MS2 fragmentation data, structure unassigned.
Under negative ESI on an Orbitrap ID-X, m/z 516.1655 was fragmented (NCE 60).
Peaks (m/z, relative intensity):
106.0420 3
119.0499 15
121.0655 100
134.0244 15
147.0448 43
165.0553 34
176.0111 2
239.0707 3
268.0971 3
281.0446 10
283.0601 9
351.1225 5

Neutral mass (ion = [M-H]-): 516.1655 + 1.0073 = 517.1728 Da.
Formula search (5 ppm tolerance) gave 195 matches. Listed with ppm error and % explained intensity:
C24H28ClN5O6 -0.1 ppm, 100%
C23H28N5O7P +0.3 ppm, 100%
C29H27NO8 -1.7 ppm, 100%
Candidate C29H27NO8 preferred (-1.7 ppm, RDBE 17); candidates such as C24H28ClN5O6 achieve the same coverage only with more heteroatom kinds.
Annotated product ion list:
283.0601 C16H11O5-, loss of C13H15NO3
281.0446 C16H9O5-, loss of C13H17NO3
165.0553 C9H9O3-, loss of C20H17NO5
147.0448 C9H7O2-, loss of C20H19NO6
134.0244 C7H4NO2-, loss of C22H22O6
121.0655 C8H9O-, loss of C21H17NO7
119.0499 C8H7O-, loss of C21H19NO7
The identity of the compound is O=C(O)CCc1cc(C(=O)c2ccc(OC3CCCC3)cc2O)ccc1OCc1ccc2c(=O)[nH]oc2c1, formula C29H27NO8.
Which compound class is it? Benzenoids > Benzene and substituted derivatives > Benzophenones
